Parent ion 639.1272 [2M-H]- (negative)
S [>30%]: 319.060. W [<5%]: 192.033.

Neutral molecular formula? C14H13ClN4O3. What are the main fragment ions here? 319.060 C14H12ClN4O3-. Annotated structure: c1cccc(Cl)c1-n1nc(C(=O)NC2(C(=O)O)CC2)nc1C. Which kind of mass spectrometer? Bruker timsTOF Pro 2. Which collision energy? stepped 20/40/60 eV. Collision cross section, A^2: 237.0.
